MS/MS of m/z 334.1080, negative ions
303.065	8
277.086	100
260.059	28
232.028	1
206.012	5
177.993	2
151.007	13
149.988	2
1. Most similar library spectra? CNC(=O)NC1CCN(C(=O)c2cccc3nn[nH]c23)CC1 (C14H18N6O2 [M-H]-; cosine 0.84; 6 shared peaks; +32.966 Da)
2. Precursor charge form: [M-H]-
3. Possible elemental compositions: C15H18ClN5O2 (+1.1 ppm), C10H21ClF3N5S (-1.6 ppm), C10H23FNO8P (+2.2 ppm), C10H20F3N3O4S (+7.8 ppm), C12H22ClN5O2S (-8.9 ppm); 68 CHNOPSFCl formulas within 10 ppm
4. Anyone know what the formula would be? C15H18ClN5O2
5. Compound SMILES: CNC(=O)NC1CCN(C(=O)c2n[nH]c3ccc(Cl)cc23)CC1
6. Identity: 1-[1-(5-chloro-1H-indazole-3-carbonyl)piperidin-4-yl]-3-methylurea
7. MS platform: Bruker timsTOF Pro 2
8. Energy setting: 40 eV
9. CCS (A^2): 177.4
